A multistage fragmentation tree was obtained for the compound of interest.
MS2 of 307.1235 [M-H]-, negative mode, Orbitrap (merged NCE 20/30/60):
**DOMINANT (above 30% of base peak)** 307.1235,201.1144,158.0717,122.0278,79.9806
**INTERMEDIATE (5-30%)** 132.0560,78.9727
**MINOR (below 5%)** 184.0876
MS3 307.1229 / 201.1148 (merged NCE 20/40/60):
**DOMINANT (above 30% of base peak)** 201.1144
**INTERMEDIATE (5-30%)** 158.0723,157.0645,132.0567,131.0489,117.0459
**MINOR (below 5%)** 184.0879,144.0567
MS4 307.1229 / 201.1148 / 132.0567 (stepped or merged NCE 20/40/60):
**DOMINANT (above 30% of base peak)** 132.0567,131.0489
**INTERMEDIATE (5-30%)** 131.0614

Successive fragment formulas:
C14H19N4O2S-, minus C3H6O2S gives C11H13N4-, minus C4H7N gives C7H6N3-
Q: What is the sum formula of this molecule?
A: C14H20N4O2S
Q: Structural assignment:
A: CCCS(=O)(=O)N1CCN(c2nc3ccccc3[nH]2)CC1
